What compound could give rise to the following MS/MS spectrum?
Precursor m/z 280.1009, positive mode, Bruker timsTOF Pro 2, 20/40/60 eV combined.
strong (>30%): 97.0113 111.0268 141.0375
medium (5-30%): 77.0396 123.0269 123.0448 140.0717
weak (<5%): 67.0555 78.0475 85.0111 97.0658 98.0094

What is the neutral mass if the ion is [M+H]+? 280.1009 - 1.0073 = 279.0936 Da.
24 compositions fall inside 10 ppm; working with C14H17NO3S (+2.5 ppm; RDBE 7).
Explained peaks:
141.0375 C7H9OS+, loss of C7H9NO2
140.0717 C7H10NO2+, loss of C7H8OS
123.0448 C7H7O2+, loss of C7H11NOS
123.0269 C7H7S+, loss of C7H11NO3
111.0268 C6H7S+, loss of C8H11NO3
97.0113 C5H5S+, loss of C9H13NO3
77.0396 C6H5+, loss of C8H13NO3S
Portions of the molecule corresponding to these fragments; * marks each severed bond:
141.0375 *C(CCO)c1cccs1
140.0717 *NC(=O)c1cc(C)oc1C
123.0448 *C(=O)c1cc(C)oc1C
123.0269 *CCC(*)c1cccs1
These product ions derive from Cc1cc(C(=O)NC(CCO)c2cccs2)c(C)o1, molecular formula C14H17NO3S.
